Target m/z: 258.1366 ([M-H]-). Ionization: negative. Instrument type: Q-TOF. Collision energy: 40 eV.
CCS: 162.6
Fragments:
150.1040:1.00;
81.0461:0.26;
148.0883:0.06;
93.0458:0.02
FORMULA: C13H17N5O
SMILES: Cc1[nH]ncc1C(=O)N1CCCC(c2ccn[nH]2)C1
